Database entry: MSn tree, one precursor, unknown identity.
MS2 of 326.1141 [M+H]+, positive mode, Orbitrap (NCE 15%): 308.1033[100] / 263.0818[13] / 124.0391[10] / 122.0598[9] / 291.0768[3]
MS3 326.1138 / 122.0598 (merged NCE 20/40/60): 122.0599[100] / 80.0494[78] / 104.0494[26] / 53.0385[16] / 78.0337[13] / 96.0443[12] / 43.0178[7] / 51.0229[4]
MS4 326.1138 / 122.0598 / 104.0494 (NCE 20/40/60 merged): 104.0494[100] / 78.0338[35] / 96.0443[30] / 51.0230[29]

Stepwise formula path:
C17H16N3O4+, minus C10H8N2O3 gives C7H8NO+, minus H2O gives C7H6N+
{"formula": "C17H15N3O4", "smiles": "NC(=O)CN1C(=O)C(O)(CC(=O)c2ccccn2)c2ccccc21"}
